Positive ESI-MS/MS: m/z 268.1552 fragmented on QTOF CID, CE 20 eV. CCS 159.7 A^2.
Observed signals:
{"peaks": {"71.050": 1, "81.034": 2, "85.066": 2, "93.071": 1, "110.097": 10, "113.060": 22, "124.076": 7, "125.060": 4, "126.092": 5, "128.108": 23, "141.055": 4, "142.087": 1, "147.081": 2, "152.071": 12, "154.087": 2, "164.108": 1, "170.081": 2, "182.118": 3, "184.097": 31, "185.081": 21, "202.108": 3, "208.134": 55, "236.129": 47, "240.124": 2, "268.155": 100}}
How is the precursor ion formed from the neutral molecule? [M+H]+. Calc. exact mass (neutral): 267.1471. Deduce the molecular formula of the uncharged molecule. C14H21NO4. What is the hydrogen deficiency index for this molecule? 5. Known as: methyl 2-{5-oxa-8-azaspiro[2.6]nonane-8-carbonyl}cyclobutane-1-carboxylate. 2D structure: COC(=O)C1CCC1C(=O)N1CCOCC2(CC2)C1.
